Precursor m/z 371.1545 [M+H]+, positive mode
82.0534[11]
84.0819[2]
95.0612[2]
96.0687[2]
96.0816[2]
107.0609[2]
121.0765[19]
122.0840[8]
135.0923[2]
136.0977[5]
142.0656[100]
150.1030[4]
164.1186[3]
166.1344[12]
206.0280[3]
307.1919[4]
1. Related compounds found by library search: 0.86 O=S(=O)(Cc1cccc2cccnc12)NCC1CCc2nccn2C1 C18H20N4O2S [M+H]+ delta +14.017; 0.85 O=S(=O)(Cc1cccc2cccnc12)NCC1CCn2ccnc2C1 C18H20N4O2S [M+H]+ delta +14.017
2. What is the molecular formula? C19H22N4O2S
3. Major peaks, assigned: 166.1344 C9H16N3+; 150.1030 C8H12N3+; 142.0656 C10H8N+; 136.0977 C8H12N2+; 122.0840 C7H10N2+; 121.0765 C7H9N2+; 82.0534 C4H6N2+
4. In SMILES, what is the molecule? c12cccnc1c(CS(=O)(=O)N(C)CC1CCc3nccn3C1)ccc2
5. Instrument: Bruker timsTOF Pro 2
6. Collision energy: 40 eV
7. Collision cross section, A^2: 181.9
